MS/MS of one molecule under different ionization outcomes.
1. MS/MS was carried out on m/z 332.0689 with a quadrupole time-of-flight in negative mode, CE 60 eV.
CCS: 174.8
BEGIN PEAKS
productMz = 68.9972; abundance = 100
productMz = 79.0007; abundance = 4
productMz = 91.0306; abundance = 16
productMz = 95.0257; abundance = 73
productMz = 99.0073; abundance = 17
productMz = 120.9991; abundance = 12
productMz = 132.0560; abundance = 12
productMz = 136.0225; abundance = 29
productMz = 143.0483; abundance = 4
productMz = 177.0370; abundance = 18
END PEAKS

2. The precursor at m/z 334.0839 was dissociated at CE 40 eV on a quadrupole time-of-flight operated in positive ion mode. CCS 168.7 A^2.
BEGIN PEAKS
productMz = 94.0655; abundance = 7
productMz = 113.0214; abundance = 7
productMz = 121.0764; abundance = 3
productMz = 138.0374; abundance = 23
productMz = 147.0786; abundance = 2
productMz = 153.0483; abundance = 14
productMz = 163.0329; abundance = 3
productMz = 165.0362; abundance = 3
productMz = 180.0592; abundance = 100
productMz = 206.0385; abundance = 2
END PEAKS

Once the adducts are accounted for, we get 333.0762 from 332.0689 as [M-H]-, 333.0766 from 334.0839 as [M+H]+.
{"formula": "C13H14F3N3O2S", "fragments": "from the [M-H]- precursor, 99.0073 C2H2F3O-, 79.0007 C2HF2O-, 68.9972 C3HO2-", "smiles": "O=C(CCOCC(F)(F)F)Nc1nc(-c2cccn2C)cs1"}
